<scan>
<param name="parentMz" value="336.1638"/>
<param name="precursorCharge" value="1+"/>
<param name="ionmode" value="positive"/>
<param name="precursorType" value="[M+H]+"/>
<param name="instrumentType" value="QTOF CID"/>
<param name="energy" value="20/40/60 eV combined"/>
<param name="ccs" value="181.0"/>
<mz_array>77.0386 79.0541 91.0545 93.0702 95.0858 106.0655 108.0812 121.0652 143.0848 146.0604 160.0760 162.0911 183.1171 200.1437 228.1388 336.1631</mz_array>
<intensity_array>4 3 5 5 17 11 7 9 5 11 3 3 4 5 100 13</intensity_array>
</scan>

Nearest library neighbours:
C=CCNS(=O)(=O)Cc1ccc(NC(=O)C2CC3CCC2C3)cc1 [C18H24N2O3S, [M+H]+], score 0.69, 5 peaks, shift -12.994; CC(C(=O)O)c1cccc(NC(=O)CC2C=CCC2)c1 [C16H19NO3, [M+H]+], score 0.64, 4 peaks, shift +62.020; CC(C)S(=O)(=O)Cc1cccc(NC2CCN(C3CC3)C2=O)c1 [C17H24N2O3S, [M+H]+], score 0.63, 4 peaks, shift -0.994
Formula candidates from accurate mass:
C18H25NO3S (+3.0 ppm), C16H22FN5S (-4.4 ppm), C18H22FNO4 (+9.7 ppm); 34 CHNOPSFCl formulas within 10 ppm
Which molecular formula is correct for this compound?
C18H25NO3S
Identify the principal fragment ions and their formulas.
228.1388 C15H18NO+, 146.0604 C9H8NO+, 121.0652 C8H9O+, 106.0655 C7H8N+, 95.0858 C7H11+
Structurally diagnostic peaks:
91.0545 = benzyl/tropylium; 77.0386 = phenyl
Best-matching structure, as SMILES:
COCCS(=O)Cc1cccc(NC(=O)C2CC3CCC2C3)c1
